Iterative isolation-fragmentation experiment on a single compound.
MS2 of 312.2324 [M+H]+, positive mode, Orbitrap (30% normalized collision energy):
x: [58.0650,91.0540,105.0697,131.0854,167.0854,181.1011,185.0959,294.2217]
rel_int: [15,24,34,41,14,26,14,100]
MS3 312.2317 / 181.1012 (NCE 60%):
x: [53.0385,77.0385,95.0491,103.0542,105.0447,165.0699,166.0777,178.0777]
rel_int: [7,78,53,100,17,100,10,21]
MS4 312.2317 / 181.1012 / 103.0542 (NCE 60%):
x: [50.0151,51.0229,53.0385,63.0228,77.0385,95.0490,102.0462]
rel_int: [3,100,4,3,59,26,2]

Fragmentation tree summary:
C21H30NO+, minus C7H17NO gives C14H13+, minus C6H6 gives C8H7+
Q: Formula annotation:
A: C21H29NO
Q: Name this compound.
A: 6-(dimethylamino)-3-methyl-1,2-diphenyl-3-hexanol
Q: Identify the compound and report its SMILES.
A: CN(C)CCCC(C)(O)C(Cc1ccccc1)c1ccccc1
